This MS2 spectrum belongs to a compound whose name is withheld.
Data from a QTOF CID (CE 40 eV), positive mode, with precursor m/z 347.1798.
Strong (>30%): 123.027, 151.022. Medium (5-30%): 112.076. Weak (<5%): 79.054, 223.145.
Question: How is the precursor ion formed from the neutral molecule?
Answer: [M+H]+
Question: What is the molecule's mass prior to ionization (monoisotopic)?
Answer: 346.1715
Question: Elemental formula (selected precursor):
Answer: C19H27N2O2S+
Question: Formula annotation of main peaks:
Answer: 223.145 C12H19N2O2+; 151.022 C8H7OS+; 123.027 C7H7S+; 112.076 C6H10NO+; 79.054 C6H7+
Question: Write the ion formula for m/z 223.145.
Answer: C12H19N2O2+
Question: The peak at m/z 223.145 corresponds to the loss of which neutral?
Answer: C7H8S
Question: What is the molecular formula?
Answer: C19H26N2O2S
Question: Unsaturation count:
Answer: 8
Question: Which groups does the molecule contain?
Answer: amide; piperidine; thiophene
Question: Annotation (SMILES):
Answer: O=C(c1sccc1C1CC1)N1CCC(C(=O)N2CCCCC2)CC1
